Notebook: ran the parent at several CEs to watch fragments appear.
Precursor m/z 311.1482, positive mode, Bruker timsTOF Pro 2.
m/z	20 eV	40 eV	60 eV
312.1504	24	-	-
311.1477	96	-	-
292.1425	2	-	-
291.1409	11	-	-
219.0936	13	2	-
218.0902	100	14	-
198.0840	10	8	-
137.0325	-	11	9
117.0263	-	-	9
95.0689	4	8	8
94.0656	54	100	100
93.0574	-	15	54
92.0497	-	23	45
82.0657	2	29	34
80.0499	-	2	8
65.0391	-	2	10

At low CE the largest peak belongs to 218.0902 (C9H11F3N3+); by high CE, 94.0656 (C6H8N+) is largest.
{"adduct": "[M+H]+", "formula": "C15H17F3N4", "name": "3-({4-[4-(trifluoromethyl)-1H-imidazol-2-yl]piperidin-1-yl}methyl)pyridine", "smiles": "FC(F)(F)c1c[nH]c(C2CCN(Cc3cccnc3)CC2)n1"}
